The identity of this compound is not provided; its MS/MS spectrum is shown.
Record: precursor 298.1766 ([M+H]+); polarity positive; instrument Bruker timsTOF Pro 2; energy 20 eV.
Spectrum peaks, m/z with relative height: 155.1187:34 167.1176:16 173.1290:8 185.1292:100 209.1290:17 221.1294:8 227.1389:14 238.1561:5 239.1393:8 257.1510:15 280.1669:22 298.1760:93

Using [M+H]+, the arithmetic 298.1766 - 1.0073 gives 297.1693 Da for M.
Candidates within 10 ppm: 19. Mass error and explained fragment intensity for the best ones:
C14H23N3O4 +1.6 ppm, 100%
C8H24N7O3P +5.0 ppm, 100%
C12H20FN7O -6.8 ppm, 91%
Tie-break: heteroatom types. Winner C14H23N3O4 (+1.6 ppm, RDBE 5); runner-up C8H24N7O3P needs more element kinds.
Candidate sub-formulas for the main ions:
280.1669 C14H22N3O3+, loss of water (H2O)
239.1393 C12H19N2O3+, loss of C2H5NO
227.1389 C11H19N2O3+, loss of C3H5NO
221.1294 C12H17N2O2+, loss of C2H7NO2
209.1290 C11H17N2O2+, loss of C3H7NO2
185.1292 C9H17N2O2+, loss of C5H7NO2
173.1290 C8H17N2O2+, loss of C6H7NO2
167.1176 C9H15N2O+, loss of C5H9NO3
155.1187 C8H15N2O+, loss of C6H9NO3
Fragmentation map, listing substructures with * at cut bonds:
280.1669 *C1(CC(=O)NC)CCCN(C(=O)C2CN(C(C)=O)C2)C1
239.1393 *CC1(O)CCCN(C(=O)C2CN(C(C)=O)C2)C1
227.1389 *C1(O)CCCN(C(=O)C2CN(C(C)=O)C2)C1
221.1294 *CC1(*)CCCN(C(=O)C2CN(C(C)=O)C2)C1
Identity: 2-[1-(1-acetylazetidine-3-carbonyl)-3-hydroxypiperidin-3-yl]-N-methylacetamide, C14H23N3O4, structure CNC(=O)CC1(O)CCCN(C(=O)C2CN(C(C)=O)C2)C1.
Isomers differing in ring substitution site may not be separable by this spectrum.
